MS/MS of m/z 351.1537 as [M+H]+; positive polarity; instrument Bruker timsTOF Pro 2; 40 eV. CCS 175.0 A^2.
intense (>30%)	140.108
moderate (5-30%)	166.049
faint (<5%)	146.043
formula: C15H21F3N2O4
smiles: O=C(O)CCC1CCCCN1C(=O)C1CC(=O)N(CC(F)(F)F)C1
name: 3-{1-[5-oxo-1-(2,2,2-trifluoroethyl)pyrrolidine-3-carbonyl]piperidin-2-yl}propanoic acid
